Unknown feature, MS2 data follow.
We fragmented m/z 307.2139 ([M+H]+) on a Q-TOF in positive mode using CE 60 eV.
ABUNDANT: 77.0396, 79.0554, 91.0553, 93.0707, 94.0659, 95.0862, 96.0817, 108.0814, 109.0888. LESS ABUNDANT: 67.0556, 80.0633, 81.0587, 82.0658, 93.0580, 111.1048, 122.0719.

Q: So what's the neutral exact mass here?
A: 306.2056
Q: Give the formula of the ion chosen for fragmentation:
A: C16H27N4O2+
Q: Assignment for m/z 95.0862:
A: C7H11+
Q: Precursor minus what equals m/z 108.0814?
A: C9H17N3O2
Q: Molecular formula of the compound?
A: C16H26N4O2
Q: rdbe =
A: 6
Q: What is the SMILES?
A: COC1(C)CC(N(C)C(=O)C2CCc3[nH]nnc3C2)C1(C)C
